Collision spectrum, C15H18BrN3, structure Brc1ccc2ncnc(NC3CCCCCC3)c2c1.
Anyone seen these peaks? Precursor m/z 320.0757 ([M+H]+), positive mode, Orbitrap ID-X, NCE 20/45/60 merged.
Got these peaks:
strong (>30%): 223.9817 320.0755
medium (5-30%): 55.0539 206.9551
weak (<5%): 145.0630 161.1069
